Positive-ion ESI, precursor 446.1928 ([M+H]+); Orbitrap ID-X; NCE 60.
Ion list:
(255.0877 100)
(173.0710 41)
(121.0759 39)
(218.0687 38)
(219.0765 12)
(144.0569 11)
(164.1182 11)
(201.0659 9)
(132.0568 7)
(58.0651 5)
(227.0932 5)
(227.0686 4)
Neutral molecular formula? C23H23N7O3
What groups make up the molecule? amide, methoxy, aniline nitrogen, benzene ring, pyridine, piperazine, pyrazole
Structure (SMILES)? COc1ccc(-c2cc3c(=O)n(CC(=O)N4CCN(c5ccccn5)CC4)ncn3n2)cc1
